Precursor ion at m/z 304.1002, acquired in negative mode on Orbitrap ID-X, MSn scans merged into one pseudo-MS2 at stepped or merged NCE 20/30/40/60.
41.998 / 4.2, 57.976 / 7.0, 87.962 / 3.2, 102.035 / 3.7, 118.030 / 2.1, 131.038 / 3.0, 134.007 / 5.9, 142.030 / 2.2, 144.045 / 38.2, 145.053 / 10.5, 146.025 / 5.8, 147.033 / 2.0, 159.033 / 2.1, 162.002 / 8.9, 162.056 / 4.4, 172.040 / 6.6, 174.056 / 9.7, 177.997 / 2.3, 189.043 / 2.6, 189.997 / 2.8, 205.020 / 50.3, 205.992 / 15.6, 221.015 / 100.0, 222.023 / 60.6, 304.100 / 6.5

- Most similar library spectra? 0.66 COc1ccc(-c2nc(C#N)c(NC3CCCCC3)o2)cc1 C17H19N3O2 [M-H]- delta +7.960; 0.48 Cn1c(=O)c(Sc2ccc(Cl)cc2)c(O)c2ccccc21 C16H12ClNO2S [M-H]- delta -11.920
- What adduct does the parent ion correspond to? [M-H]-
- Formula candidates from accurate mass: C13H17F2NO5 (0.0 ppm), C9H13F6N5 (-0.1 ppm), C14H21F2NS2 (-2.9 ppm), C16H19NO3S (-3.6 ppm); 21 CHNOPSFCl formulas within 5 ppm
- What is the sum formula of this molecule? C16H19NO3S
- Key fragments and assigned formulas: 222.023 C10H8NO3S-; 221.015 C10H7NO3S-; 205.992 C9H4NO3S-; 205.020 C10H7NO2S-; 174.056 C10H8NO2-; 162.002 C8H4NOS-; 145.053 C9H7NO-; 144.045 C9H6NO-
- Characteristic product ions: 41.998 = cyanate
- Structure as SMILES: Cn1c(=O)c([S+]([O-])C2CCCCC2)c(O)c2ccccc21
- Which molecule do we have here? 3-(cyclohexylsulfinyl)-4-hydroxy-1-methyl-2(1H)-quinolinone
